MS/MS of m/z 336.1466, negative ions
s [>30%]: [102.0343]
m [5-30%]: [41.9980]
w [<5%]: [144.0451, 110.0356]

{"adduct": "[M-H]-", "formula": "C18H19N5O2", "diagnostic_ions": "41.9980 = cyanate", "smiles": "c1(OCC)nccnc1N1CCC(NC(=O)c2ccc(C#N)cc2)C1", "name": "4-CYANO-N-[1-(3-ETHOXYPYRAZIN-2-YL)PYRROLIDIN-3-YL]BENZAMIDE", "instrument": "Orbitrap ID-X", "collision_energy": "NCE 60"}
